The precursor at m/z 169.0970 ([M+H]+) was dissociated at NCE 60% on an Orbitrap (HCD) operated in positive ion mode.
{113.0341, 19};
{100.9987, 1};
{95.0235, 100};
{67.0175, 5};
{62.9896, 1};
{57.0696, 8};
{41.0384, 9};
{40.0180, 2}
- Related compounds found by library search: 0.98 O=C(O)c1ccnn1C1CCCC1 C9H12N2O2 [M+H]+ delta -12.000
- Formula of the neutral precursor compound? C8H12N2O2
- Looking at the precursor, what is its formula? C8H13N2O2+
- Product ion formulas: 113.0341 C4H5N2O2+, 95.0235 C4H3N2O+, 57.0696 C4H9+, 41.0384 C3H5+
- Are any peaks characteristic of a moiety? 57.0696 = butyl cation
- Functional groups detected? carboxylic acid, pyrazole
- Predicted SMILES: CC(C)Cn1nccc1C(=O)O
- Library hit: 1-ISOBUTYL-1H-PYRAZOLE-5-CARBOXYLIC ACID
